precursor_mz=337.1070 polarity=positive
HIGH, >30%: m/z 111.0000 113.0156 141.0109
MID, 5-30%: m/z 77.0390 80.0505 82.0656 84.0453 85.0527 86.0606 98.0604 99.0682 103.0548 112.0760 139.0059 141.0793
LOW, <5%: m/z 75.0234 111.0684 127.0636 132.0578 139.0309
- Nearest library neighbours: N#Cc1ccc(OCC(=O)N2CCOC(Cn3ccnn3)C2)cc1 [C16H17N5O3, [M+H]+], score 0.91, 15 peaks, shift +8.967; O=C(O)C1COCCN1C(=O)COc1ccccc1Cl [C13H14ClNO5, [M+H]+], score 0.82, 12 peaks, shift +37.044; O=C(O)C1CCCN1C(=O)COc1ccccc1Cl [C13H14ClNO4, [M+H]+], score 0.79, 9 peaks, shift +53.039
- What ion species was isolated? [M+H]+
- What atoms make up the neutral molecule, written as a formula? C15H17ClN4O3
- Which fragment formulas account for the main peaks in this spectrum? 141.0109 C7H6ClO+; 113.0156 C6H6Cl+; 111.0000 C6H4Cl+; 86.0606 C4H8NO+; 77.0390 C6H5+
- Suggested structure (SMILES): O=C(COc1ccc(Cl)cc1)N1CCOC(Cn2ccnn2)C1
- MS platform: Bruker timsTOF Pro 2
- Energy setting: 40 eV
- Collision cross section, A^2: 171.7
